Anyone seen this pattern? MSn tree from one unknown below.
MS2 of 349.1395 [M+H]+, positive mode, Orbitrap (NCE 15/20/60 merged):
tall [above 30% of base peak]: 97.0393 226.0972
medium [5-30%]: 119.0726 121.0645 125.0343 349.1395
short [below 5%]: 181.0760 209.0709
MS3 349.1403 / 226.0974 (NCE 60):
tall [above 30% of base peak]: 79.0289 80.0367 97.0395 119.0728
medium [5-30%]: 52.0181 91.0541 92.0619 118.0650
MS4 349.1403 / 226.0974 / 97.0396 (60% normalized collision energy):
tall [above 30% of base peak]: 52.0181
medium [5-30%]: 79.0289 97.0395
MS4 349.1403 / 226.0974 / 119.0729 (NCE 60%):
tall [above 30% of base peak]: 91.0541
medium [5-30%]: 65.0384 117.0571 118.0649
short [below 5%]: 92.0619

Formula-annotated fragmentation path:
C18H17N6O2+, minus C5H5N3O gives C13H12N3O+, minus C5H3N2O gives C8H9N+
1. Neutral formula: C18H16N6O2
2. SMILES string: O=C(NCc1cccc(CNC(=O)c2cnccn2)c1)c1cnccn1
3. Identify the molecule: N-(3-{[(2-pyrazinylcarbonyl)amino]methyl}benzyl)-2-pyrazinecarboxamide
